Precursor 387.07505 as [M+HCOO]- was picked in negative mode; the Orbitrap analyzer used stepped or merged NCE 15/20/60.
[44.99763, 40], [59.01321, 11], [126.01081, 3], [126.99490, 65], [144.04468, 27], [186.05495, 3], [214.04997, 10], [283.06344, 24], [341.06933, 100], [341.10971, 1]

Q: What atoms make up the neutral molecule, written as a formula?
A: C18H15ClN2O3
Q: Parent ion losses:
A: CH2O2 (formic acid from the adduct) to 341.06933
Q: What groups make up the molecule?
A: amide, benzene ring, pyridine, furan, aryl chloride
Q: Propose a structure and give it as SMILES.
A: O=C(COc1ccc(Cl)cc1)NCc1cncc(-c2ccco2)c1
